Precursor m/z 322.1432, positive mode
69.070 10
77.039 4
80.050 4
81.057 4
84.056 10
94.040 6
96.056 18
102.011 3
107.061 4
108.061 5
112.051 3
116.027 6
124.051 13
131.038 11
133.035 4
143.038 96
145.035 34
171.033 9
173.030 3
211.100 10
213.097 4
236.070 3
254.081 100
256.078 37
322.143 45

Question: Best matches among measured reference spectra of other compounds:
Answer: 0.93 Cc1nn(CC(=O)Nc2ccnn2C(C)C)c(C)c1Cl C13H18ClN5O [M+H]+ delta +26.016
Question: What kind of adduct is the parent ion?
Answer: [M+H]+
Question: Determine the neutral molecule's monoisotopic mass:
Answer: 321.1356
Question: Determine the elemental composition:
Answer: C15H20ClN5O
Question: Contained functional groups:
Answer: amide; pyrazole; aryl chloride
Question: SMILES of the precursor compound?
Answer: Cc1nn(CC(=O)Nc2ccnn2C(C)C2CC2)c(C)c1Cl
Question: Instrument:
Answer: Bruker timsTOF Pro 2
Question: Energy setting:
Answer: stepped 20/40/60 eV
Question: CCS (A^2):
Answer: 173.9
